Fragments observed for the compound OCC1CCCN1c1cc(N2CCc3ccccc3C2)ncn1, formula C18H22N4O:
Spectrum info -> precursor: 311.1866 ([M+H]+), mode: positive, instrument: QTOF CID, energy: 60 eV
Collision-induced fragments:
m/z=115.0551, I=0.60 C9H7+
m/z=117.0709, I=0.93 C9H9+
m/z=123.0676, I=0.75 C5H7N4+
m/z=132.0818, I=0.55 C9H10N+
m/z=135.0678, I=0.87 C6H7N4+
m/z=148.0771, I=0.30
m/z=161.0833, I=0.65 C8H9N4+
m/z=183.0929, I=0.25
m/z=189.1147, I=1.00 C10H13N4+
m/z=207.1250, I=0.35 C10H15N4O+
m/z=239.1306, I=0.37 C14H15N4+
m/z=265.1457, I=0.32 C16H17N4+
